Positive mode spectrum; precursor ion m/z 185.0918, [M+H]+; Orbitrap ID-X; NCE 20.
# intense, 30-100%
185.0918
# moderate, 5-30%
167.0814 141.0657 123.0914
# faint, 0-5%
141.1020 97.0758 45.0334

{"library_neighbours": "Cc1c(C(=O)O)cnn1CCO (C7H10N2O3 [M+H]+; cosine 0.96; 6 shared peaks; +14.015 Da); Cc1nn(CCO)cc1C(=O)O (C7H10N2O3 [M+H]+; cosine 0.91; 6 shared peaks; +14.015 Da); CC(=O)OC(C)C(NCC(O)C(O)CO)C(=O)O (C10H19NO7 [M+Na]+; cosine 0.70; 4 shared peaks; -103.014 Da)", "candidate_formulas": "C6H14F2N2S (-0.3 ppm), C8H12N2O3 (-1.5 ppm)", "formula": "C8H12N2O3", "groups": "carboxylic acid; alcohol; pyrazole", "smiles": "Cc1nn(CCO)c(C)c1C(=O)O"}
